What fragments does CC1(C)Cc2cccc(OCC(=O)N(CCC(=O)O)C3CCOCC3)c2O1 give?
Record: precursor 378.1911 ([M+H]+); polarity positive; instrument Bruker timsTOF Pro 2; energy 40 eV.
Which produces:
85.0650,6 [C5H9O+] 102.0557,7 [C4H8NO2+] 112.0400,14 [C5H6NO2+] 114.0556,7 [C5H8NO2+] 119.0868,6 [C9H11+] 135.0448,91 [C8H7O2+] 142.0876,8 [C7H12NO2+] 147.0809,13 [C10H11O+] 149.0607,12 [C9H9O2+] 159.0814,10 [C11H11O+] 164.0838,14 [C10H12O2+] 177.0919,100 [C11H13O2+] 189.0918,19 [C12H13O2+] 205.0868,5 [C12H13O3+] 216.1029,15 [C13H14NO2+] 218.1173,8 [C13H16NO2+] 234.1133,11 [C13H16NO3+] 276.1239,23 [C15H18NO4+]
Collision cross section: 191.6
